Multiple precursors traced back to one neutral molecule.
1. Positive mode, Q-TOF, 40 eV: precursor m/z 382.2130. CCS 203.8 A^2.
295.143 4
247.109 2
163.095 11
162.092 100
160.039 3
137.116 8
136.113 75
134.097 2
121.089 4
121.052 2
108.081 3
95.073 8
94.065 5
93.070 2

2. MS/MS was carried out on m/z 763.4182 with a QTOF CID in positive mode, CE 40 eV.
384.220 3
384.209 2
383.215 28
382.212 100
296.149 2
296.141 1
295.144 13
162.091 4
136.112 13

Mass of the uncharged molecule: 381.2057 from 382.2130 as [M+H]+; 381.2055 from 763.4182 as [2M+H]+.
{"formula": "C22H27N3O3", "fragments": "from the [M+H]+ precursor, 162.092 C10H12NO+; 136.113 C9H14N+; 121.089 C8H11N+; 95.073 C6H9N+; 94.065 C6H8N+", "smiles": "Cc1c(NC(=O)c2cc(C)n(C3CC3)c2C)cccc1C(=O)N1CCOCC1"}
